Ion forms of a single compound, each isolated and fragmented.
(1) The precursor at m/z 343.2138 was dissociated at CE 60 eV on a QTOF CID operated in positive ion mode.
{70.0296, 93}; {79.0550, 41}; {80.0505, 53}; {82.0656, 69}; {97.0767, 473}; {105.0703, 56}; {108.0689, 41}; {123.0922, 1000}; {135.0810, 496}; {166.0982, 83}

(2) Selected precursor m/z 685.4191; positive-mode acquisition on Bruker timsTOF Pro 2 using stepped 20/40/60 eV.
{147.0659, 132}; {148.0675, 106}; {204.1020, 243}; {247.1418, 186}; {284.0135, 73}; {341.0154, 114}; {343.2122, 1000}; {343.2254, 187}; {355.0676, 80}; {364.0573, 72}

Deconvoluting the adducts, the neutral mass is 342.2065 from 343.2138 as [M+H]+, 342.2059 from 685.4191 as [2M+H]+.
formula: C19H26N4O2
fragments: from the [M+H]+ precursor, 166.0982 C8H12N3O+, 135.0810 C9H11O+, 123.0922 C7H11N2+, 97.0767 C5H9N2+, 70.0296 C3H4NO+
smiles: COc1ccc2c(c1)CCCN(C(=O)NC(C)c1cnn(C)c1C)C2
